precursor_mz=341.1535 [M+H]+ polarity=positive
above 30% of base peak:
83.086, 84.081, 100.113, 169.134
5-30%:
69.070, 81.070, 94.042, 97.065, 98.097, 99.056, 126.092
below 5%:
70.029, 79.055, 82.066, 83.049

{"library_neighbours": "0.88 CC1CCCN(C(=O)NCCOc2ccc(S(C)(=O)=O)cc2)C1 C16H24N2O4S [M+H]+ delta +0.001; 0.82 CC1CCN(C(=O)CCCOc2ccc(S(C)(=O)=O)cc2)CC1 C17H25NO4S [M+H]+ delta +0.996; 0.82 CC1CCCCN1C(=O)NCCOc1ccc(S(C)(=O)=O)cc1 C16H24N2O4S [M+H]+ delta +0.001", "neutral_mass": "340.1457", "formula": "C16H24N2O4S", "rdbe": "6", "smiles": "CC1CCN(C(=O)NCCOc2ccc(S(C)(=O)=O)cc2)CC1", "instrument": "Bruker timsTOF Pro 2", "collision_energy": "60 eV", "ccs": "189.0"}
